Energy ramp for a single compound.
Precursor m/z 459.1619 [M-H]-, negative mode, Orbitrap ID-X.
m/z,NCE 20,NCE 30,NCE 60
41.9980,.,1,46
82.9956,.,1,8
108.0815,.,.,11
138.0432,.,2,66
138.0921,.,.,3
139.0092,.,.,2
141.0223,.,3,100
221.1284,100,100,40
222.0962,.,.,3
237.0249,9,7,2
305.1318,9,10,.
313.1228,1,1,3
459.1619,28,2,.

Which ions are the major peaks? 141.0223 C6H6ClN2-, 108.0815 C7H10N-, 41.9980 CNO-
Q: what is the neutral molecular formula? C23H29ClN4O2S
Structure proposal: c1(CNc2cc(Cl)cnc2C)ccc(C(=O)NC(CC2CCCC2)C(=O)NC2CC2)s1
